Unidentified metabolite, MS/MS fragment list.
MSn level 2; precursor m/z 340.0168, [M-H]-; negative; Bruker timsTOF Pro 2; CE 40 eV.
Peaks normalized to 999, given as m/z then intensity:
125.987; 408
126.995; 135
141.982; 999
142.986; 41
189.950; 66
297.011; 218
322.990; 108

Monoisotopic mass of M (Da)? 341.0237. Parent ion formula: C13H11ClN3O4S-. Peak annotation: 322.990 C13H8ClN2O4S-, 297.011 C12H10ClN2O3S-, 126.995 C6H4ClO-. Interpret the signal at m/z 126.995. C6H4ClO-. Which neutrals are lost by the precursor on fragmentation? H3N (ammonia) to 322.990; CHNO (isocyanic acid) to 297.011. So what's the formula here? C13H12ClN3O4S. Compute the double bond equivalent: 9. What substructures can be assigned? phenol; aniline nitrogen; sulfonamide; urea; benzene ring; aryl chloride. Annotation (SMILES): NC(=O)Nc1cccc(NS(=O)(=O)c2cc(Cl)ccc2O)c1.
